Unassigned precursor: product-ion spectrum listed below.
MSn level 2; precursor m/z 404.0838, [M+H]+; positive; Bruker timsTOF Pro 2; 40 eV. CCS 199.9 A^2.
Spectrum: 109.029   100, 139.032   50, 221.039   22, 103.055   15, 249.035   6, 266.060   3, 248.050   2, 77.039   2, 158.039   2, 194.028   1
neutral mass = 403.0757
precursor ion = C19H19ClN3O3S+
fragments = 139.032 C6H7N2S+; 109.029 C6H5O2+; 103.055 C8H7+
formula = C19H18ClN3O3S
rdbe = 12
groups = amide, benzene ring, furan, thiazole, aryl chloride
smiles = Cc1occc1C(=O)Nc1nc(CC(=O)NC(C)c2cccc(Cl)c2)cs1
